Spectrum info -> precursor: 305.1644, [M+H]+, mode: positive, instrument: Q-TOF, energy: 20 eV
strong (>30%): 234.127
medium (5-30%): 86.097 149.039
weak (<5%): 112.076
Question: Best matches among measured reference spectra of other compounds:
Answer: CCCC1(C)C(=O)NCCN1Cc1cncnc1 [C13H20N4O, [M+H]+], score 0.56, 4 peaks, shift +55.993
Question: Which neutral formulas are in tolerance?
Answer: C12H24N4O3S (+0.7 ppm), C17H21FN2O2 (-5.2 ppm), C18H25O2P (-6.9 ppm), C12H21FN4O4 (+8.0 ppm); 22 CHNOPSFCl formulas within 10 ppm
Question: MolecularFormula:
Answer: C12H24N4O3S
Question: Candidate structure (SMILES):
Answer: CCNC(=O)N1CCN(S(=O)(=O)N2CCCCC2)CC1
Question: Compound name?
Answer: N-ethyl-4-(piperidine-1-sulfonyl)piperazine-1-carboxamide
